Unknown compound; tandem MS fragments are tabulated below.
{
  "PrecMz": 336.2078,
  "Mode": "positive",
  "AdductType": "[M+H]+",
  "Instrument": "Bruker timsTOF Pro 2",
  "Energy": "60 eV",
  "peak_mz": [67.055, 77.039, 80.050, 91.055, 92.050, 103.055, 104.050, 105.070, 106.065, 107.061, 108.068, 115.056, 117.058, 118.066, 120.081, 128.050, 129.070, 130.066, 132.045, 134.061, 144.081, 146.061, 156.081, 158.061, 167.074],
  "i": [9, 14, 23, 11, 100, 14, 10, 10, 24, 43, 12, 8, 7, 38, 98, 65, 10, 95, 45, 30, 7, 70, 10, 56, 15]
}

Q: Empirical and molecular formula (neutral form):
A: C21H25N3O
Q: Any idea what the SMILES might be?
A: CCC(NC1CCC2(CC1)C(=O)Nc1ccccc12)c1ccncc1
Q: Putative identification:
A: 4-{[1-(pyridin-4-yl)propyl]amino}-1',2'-dihydrospiro[cyclohexane-1,3'-indol]-2'-one
